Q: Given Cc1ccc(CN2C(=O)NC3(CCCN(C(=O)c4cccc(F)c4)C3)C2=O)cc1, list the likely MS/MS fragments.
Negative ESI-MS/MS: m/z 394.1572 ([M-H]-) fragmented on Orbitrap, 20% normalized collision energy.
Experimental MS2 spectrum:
HIGH [30-100%] | 394.1553
MID [5-30%] | 41.9979 44.9975
LOW [0-5%] | 202.0660
